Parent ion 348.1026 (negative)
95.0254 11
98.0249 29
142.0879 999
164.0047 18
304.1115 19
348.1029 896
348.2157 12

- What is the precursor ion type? [M-H]-
- What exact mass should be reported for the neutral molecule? 349.1096
- Best-fit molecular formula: C16H19N3O4S
- Rings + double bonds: 9
- Structure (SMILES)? c1(CCC(=O)NC2(C(=O)O)CCCCC2)nc(-c2cccs2)no1
- Common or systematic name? 1-{3-[3-(thiophen-2-yl)-1,2,4-oxadiazol-5-yl]propanamido}cyclohexane-1-carboxylic acid
- Instrument: Bruker timsTOF Pro 2
- Collision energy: 20/40/60 eV combined
- CCS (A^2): 190.5
